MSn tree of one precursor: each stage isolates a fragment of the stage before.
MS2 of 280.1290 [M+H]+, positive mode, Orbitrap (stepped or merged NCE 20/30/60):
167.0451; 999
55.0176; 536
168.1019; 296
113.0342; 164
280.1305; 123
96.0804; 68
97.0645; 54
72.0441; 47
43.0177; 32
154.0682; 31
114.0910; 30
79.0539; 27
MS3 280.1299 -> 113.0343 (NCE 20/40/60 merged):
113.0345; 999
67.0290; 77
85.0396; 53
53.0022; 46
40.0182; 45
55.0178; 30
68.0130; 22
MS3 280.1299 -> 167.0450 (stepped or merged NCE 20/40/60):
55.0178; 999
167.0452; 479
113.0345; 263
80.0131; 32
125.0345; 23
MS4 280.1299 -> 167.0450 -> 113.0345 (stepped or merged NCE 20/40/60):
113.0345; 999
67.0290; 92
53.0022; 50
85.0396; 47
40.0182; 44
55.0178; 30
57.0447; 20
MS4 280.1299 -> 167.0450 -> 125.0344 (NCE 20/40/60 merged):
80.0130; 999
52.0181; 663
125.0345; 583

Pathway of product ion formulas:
C13H18N3O4+ -(C9H13NO2)-> C4H5N2O2+
C13H18N3O4+ -(C6H11NO)-> C7H7N2O3+ -(C3H2O)-> C4H5N2O2+
C13H18N3O4+ -(C6H11NO)-> C7H7N2O3+ -(C2H2O)-> C5H5N2O2+
- Which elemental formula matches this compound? C13H17N3O4
- What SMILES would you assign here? C(CC(=O)N1CCC2CC2(O)C1)n1[nH]c(=O)ccc1=O
